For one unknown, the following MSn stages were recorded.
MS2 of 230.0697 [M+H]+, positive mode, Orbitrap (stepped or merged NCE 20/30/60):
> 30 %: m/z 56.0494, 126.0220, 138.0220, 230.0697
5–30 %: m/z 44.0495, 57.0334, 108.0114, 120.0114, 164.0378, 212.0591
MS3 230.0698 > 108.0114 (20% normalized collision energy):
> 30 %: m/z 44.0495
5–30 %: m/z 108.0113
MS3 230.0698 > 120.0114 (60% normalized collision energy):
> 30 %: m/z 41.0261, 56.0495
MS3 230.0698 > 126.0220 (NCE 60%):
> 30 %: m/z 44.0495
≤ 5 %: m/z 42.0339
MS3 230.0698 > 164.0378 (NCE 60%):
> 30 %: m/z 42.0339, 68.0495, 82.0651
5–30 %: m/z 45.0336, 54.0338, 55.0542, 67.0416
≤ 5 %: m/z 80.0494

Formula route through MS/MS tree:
C6H16NO6S+ -(C4H10O4)-> C2H6NO2S+
C6H16NO6S+ -(C3H10O4)-> C3H6NO2S+
C6H16NO6S+ -(C4H8O3)-> C2H8NO3S+
C6H16NO6S+ -(CH6O3)-> C5H10NO3S+
Question: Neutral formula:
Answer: C6H15NO6S
Question: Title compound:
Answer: TES
Question: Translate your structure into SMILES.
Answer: O=S(=O)(O)CCNC(CO)(CO)CO
